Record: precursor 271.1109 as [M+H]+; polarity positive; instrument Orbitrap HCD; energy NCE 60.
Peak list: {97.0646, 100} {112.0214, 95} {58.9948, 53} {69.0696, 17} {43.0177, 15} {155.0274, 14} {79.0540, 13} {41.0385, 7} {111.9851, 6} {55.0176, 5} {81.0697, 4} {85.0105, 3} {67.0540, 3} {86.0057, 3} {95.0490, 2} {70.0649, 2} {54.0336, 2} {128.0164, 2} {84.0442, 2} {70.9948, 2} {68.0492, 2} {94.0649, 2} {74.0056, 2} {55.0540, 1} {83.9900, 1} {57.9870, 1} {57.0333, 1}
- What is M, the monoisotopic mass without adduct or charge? 270.1038
- Write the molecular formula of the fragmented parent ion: C12H19N2O3S+
- Peak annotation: 112.0214 C5H6NS+; 97.0646 C6H9O+; 69.0696 C5H9+
- What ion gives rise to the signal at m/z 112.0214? C5H6NS+
- What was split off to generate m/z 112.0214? C7H13NO3
- Give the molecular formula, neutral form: C12H18N2O3S
- Hydrogen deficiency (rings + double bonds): 5
- Which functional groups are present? amide; alcohol; thiazole
- Suggested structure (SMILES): CC(O)c1ncc(C(=O)NC2(C)CCOCC2)s1
